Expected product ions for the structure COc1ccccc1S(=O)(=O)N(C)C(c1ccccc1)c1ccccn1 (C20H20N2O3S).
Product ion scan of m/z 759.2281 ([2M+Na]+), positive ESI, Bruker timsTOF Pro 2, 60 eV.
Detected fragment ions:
m/z = 168.0778 | abundance = 100
m/z = 168.0838 | abundance = 50
m/z = 191.0734 | abundance = 41
m/z = 391.1087 | abundance = 82
CCS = 265.0
